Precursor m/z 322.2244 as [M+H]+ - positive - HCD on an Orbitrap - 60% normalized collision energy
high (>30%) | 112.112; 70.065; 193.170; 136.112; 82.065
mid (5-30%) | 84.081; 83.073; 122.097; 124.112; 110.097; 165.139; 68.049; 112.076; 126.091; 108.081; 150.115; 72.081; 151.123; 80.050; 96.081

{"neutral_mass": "321.2165", "precursor_ion": "C16H28N5O2+", "fragments": "193.170 C12H21N2+, 112.112 C7H14N+, 70.065 C4H8N+", "diagnostic_ions": "84.081 = tetrahydropyridinium (piperidine type)", "formula": "C16H27N5O2", "rdbe": "6", "groups": "lactam; alcohol; tertiary amine; piperidine", "smiles": "C1(N2CCCC(n3cc(CO)nn3)C2)CCCN(C(C)C)C1=O"}
